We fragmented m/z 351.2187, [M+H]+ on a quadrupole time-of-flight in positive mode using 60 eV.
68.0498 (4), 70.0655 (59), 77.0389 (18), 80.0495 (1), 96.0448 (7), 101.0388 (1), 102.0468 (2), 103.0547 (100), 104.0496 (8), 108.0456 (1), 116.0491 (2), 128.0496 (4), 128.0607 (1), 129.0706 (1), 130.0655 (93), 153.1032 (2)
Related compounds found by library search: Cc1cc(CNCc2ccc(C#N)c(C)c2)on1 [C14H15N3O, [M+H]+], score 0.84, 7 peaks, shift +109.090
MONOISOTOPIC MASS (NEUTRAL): 350.2107
Formulas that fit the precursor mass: C21H26N4O (+2.2 ppm), C19H31N2O2P (-2.5 ppm), C20H31ClN2O (-3.0 ppm), C10H26N10O4 (-6.9 ppm); 27 CHNOPSFCl formulas within 10 ppm
What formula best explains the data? C21H26N4O
Annotate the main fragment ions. 130.0655 C9H8N+; 103.0547 C8H7+; 70.0655 C4H8N+
Lost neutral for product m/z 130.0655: C12H19N3O
Assigned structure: CC(c1ccc(C#N)cc1)N1CCC(Oc2ccnc(CN(C)C)c2)C1
Best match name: 4-{1-[3-({2-[(dimethylamino)methyl]pyridin-4-yl}oxy)pyrrolidin-1-yl]ethyl}benzonitrile
